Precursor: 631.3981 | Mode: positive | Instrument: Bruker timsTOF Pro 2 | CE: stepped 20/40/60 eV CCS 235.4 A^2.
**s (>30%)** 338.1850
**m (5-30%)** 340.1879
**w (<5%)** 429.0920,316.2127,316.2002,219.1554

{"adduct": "[2M+H]+", "neutral_mass": "315.1947", "formula": "C18H25N3O2"}
